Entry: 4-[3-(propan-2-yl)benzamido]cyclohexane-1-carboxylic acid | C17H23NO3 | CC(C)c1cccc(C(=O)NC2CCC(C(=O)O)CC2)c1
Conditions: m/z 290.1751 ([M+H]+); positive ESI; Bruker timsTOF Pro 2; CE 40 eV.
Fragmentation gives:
30-100%: 91.055	119.086	147.081. 5-30%: 79.055	81.071	105.034	117.070	122.061	164.108. 0-5%: 77.039	103.055.
CCS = 175.1
